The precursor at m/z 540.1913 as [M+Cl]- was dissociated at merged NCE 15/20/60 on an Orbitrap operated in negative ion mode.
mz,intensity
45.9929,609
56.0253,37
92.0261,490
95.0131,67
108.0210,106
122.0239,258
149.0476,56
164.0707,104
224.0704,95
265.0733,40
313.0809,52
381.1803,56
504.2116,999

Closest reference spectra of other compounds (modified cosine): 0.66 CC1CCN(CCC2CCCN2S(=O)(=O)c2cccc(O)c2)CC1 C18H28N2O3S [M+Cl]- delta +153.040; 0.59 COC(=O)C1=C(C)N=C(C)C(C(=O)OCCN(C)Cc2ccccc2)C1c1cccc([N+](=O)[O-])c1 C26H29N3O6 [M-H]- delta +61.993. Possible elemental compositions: C28H31N3O6 (+1.2 ppm), C18H32FN9O5S (-2.4 ppm), C37H28FN (+2.6 ppm), C23H31F4N3O5 (+3.8 ppm); 126 CHNOPSFCl formulas within 5 ppm. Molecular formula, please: C28H31N3O6. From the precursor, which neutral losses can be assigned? ClH (hydrogen chloride) to 504.2116. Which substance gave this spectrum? Benidipine. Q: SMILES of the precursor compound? COC(=O)C1=C(C)NC(C)=C(C(=O)OC2CCCN(Cc3ccccc3)C2)C1c1cccc([N+](=O)[O-])c1.
